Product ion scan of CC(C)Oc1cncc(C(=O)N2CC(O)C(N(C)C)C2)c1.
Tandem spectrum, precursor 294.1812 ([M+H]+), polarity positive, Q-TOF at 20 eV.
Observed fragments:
(122.024 : 7)  (164.071 : 50)  (231.113 : 9)  (249.125 : 3)  (250.154 : 5)  (252.135 : 30)  (276.169 : 3)  (294.181 : 100)
